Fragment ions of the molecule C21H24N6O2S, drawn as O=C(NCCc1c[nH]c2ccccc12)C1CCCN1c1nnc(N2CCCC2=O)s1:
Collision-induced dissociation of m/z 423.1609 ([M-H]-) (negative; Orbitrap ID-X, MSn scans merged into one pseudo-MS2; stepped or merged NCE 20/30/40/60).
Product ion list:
Ion m/z	57.9755	66.0097	84.0449	163.0625	195.0346	232.0880	338.1100	423.1637
Abund	9	54	5	100	25	2	3	4
